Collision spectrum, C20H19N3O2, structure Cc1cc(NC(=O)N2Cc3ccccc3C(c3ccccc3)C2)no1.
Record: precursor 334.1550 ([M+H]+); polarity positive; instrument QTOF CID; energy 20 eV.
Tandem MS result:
mz=334.1553 int=100 = C20H20N3O2+;
mz=292.1453 int=3 = C18H18N3O+;
mz=236.1080 int=15 = C16H14NO+;
mz=210.1285 int=29 = C15H16N+;
mz=193.1016 int=60 = C15H13+;
mz=142.0618 int=5 = C5H8N3O2+;
mz=125.0352 int=7 = C5H5N2O2+;
mz=115.0548 int=2 = C9H7+;
mz=99.0556 int=4 = C4H7N2O+
